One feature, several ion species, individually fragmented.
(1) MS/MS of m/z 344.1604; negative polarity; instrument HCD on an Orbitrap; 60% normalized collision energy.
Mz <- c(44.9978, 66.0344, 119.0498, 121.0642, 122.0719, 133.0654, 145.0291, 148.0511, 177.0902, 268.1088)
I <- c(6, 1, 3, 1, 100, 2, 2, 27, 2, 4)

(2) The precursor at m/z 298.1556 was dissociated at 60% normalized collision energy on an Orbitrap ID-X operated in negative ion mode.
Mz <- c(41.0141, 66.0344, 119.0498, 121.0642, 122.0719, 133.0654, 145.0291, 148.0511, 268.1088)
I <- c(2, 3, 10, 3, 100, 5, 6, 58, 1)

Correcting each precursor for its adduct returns 299.1622 from 344.1604 as [M+HCOO]-, 299.1629 from 298.1556 as [M-H]-.
1. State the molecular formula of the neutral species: C17H21N3O2
2. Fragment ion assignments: from the [M+HCOO]- precursor, 268.1088 C15H14N3O2-; 148.0511 C7H6N3O-; 122.0719 C6H8N3-; 119.0498 C8H7O-
3. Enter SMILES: COc1ccc(CC(C)C(=O)Nc2cc(C3CC3)[nH]n2)cc1
